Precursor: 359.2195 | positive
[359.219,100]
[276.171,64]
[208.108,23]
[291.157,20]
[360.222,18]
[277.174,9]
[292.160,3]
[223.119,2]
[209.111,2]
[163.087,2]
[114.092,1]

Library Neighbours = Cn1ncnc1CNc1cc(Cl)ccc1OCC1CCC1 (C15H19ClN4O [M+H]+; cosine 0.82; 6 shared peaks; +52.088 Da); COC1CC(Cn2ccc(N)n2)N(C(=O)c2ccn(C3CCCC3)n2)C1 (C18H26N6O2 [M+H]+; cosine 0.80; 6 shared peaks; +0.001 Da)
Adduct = [M+H]+
Formula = C18H26N6O2
Precursor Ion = C18H27N6O2+
Smiles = COC1CC(Cn2ccc(N)n2)N(C(=O)c2ccnn2C2CCCC2)C1
Instrument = Bruker timsTOF Pro 2
Collision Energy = 20 eV
Ccs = 188.8
